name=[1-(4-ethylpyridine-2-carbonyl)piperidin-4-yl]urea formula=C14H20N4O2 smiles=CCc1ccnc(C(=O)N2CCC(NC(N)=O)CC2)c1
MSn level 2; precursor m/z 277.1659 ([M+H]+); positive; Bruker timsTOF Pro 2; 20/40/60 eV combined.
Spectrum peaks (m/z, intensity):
30-100%: 106.066; 260.140 | 5-30%: 77.039; 79.055; 134.061; 217.135; 234.161 | 0-5%: 124.076; 151.088; 277.166
Collision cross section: 163.5
